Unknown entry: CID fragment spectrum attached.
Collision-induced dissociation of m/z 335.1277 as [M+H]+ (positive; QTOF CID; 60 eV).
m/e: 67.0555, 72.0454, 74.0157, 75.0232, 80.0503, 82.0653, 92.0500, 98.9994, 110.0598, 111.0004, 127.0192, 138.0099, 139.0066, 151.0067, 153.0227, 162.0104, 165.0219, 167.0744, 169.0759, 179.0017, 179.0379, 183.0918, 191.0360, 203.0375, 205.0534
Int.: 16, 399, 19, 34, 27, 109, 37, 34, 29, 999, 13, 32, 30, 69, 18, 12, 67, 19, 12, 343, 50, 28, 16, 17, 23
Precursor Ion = C16H20ClN4O2+
Formula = C16H19ClN4O2
Rdbe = 9
Smiles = CN(C)C(=O)N1CCC(c2nc(-c3cccc(Cl)c3)no2)CC1
